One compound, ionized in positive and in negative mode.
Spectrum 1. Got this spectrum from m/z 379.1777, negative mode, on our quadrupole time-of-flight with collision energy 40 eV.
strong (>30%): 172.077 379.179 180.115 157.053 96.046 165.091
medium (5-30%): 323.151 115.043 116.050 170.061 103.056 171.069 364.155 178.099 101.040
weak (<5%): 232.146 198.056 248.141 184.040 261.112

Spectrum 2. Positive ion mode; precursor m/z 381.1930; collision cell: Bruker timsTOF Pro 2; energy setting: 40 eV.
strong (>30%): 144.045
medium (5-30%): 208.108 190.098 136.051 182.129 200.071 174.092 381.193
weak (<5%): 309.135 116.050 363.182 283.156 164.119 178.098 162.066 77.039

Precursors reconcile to 380.1850 from 379.1777 as [M-H]-; 380.1857 from 381.1930 as [M+H]+.
Neutral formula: C21H24N4O3. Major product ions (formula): from the [M+H]+ precursor, 208.108 C10H14N3O2+, 190.098 C10H12N3O+, 182.129 C9H16N3O+, 144.045 C9H6NO+, 136.051 C6H6N3O+. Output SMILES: CCc1onc(-c2ccccc2)c1C(=O)Nc1cc(C2CCCOC2)nn1C.
